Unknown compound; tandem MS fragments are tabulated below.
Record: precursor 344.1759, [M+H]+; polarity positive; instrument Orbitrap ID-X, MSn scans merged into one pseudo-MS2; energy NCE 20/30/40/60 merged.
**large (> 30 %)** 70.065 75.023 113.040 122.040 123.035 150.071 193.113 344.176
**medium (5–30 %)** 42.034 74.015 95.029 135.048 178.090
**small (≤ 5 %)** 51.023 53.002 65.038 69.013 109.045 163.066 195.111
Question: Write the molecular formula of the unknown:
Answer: C19H22FN3O2
Question: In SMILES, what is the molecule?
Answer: Cc1ccc(O)c(NC(=O)CN2CCN(c3ccc(F)cc3)CC2)c1
